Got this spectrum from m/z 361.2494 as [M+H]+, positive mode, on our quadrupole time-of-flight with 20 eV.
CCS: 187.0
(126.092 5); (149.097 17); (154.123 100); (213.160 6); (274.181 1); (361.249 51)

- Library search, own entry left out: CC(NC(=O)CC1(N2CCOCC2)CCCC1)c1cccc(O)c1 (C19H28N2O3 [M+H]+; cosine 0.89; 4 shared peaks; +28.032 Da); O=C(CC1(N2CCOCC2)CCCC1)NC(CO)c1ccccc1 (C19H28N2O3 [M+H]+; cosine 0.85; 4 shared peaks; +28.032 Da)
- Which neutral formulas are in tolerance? C21H32N2O3 (+2.3 ppm), C20H37ClO3 (-2.8 ppm), C21H32F4 (-5.2 ppm), C18H33F5O (-8.4 ppm); 21 CHNOPSFCl formulas within 10 ppm
- Chemical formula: C21H32N2O3
- What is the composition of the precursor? C21H33N2O3+
- Key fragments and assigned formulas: 213.160 C11H21N2O2+; 154.123 C9H16NO+; 149.097 C10H13O+; 126.092 C7H12NO+
- Structural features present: amide, methoxy, tertiary amine, benzene ring, morpholine
- Proposed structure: COc1ccccc1C(C)(C)NC(=O)CC1(N2CCOCC2)CCCC1
